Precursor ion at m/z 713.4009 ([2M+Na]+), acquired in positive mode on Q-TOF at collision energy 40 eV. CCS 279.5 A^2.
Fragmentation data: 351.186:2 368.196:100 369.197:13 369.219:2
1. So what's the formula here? C19H27N3O3
